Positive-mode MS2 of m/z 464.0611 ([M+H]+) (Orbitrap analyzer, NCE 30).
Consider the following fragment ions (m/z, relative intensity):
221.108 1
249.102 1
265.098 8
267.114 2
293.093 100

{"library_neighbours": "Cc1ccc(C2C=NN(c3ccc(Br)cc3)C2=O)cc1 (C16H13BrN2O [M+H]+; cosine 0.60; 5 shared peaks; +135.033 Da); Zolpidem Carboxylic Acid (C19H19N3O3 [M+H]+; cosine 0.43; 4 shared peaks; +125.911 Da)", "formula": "C23H18BrN3O3", "smiles": "Cc1cc(C=C(C#N)C(=O)Nc2cccc(Br)c2)c(C)n1-c1ccc(C(=O)O)cc1"}
